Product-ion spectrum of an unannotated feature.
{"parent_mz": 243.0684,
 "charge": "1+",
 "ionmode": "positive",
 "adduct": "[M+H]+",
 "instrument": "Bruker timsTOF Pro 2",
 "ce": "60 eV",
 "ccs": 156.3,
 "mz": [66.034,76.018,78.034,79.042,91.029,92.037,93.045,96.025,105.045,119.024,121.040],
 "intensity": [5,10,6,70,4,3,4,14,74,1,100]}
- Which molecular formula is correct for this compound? C12H7FN4O
- Which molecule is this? 3-fluoro-5-[3-(pyridin-4-yl)-1,2,4-oxadiazol-5-yl]pyridine
- What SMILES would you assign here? Fc1cncc(-c2nc(-c3ccncc3)no2)c1
